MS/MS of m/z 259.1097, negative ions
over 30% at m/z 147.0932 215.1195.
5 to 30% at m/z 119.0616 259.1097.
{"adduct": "[M-H]-", "candidate_formulas": "C7H16N8OS (+0.8 ppm), C14H16N2O3 (+3.4 ppm), C10H20F3O2P (+6.4 ppm), C8H17N6O2P (+7.4 ppm); 18 CHNOPSFCl formulas within 10 ppm", "formula": "C14H16N2O3", "fragments": "215.1195 C13H15N2O-, 147.0932 C9H11N2-, 119.0616 C7H7N2-", "smiles": "O=C(O)C1(C(=O)Nc2cnc3c(c2)CCCC3)CC1", "instrument": "Bruker timsTOF Pro 2", "collision_energy": "20/40/60 eV combined", "ccs": "167.2"}
